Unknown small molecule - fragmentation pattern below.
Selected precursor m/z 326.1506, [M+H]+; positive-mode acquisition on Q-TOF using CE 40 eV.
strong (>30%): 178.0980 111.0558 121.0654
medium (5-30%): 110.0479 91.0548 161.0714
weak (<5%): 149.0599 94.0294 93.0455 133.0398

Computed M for [M+H]+: 326.1506 - 1.0073 = 325.1433
10 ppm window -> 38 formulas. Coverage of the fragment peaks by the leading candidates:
C15H20FN3O4 -1.4 ppm, 100%
C18H19N3O3 +2.1 ppm, 100%
C13H20ClN7O +4.7 ppm, 100%
C12H20N7O2P +5.3 ppm, 100%
Rather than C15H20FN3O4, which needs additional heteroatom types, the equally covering C18H19N3O3 is selected (+2.1 ppm, RDBE 11).
So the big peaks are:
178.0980 C9H12N3O+, loss of C9H8O2
161.0714 C9H9N2O+, loss of C9H11NO2
149.0599 C9H9O2+, loss of C9H11N3O
121.0654 C8H9O+, loss of C10H11N3O2
111.0558 C5H7N2O+, loss of C13H13NO2
110.0479 C5H6N2O+, loss of C13H14NO2
91.0548 C7H7+, loss of C11H13N3O3; benzyl/tropylium
Candidate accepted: c1(OCCCC#N)cccnc1NC(=O)Cc1cccc(OC)c1, C18H19N3O3.
